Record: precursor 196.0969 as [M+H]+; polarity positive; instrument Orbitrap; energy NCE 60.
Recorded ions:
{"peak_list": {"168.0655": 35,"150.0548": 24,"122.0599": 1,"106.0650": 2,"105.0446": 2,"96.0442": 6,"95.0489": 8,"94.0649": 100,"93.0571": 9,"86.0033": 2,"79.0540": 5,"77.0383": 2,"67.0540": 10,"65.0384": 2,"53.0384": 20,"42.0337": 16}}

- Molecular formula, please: C10H13NO3
- Compound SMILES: CCn1c(C)cc(C)c(C(=O)O)c1=O
